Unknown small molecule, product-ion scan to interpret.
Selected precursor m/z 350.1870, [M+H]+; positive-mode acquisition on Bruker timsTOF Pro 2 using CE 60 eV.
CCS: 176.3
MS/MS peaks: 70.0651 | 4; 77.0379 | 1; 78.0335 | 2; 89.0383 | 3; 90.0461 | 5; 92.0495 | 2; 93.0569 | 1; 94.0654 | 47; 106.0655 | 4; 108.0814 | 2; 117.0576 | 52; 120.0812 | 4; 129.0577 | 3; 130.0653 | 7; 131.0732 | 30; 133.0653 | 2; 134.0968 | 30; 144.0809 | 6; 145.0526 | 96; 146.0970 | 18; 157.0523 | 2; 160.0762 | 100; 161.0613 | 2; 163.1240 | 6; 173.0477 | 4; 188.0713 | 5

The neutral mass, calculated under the [M+H]+ assumption, is 350.1870 - 1.0073 = 349.1797 Da.
Formula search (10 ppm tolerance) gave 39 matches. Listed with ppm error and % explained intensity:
C18H24FN3O3 -1.3 ppm, 96%
C21H23N3O2 +2.0 ppm, 95%
C19H28NO3P -2.7 ppm, 95%
Result: C21H23N3O2 (+2.0 ppm, RDBE 12). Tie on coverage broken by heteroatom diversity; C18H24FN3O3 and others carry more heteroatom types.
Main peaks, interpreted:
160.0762 C10H10NO+, loss of C11H14N2O
145.0526 C9H7NO+, loss of C12H17N2O
134.0968 C9H12N+, loss of C12H12N2O2
117.0576 C8H7N+, loss of C13H17N2O2
94.0654 C6H8N+, loss of C15H16N2O2
Proposed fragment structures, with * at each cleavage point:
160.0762 *Cc1c[nH]c2ccc(OC)cc12
145.0526 *c1c[nH]c2ccc(OC)cc12
134.0968 *CCC(*)c1cccc(C)n1
94.0654 *c1cccc(C)n1
Annotation: COc1ccc2[nH]cc(CC(=O)N3CCCC3c3cccc(C)n3)c2c1, C21H23N3O2
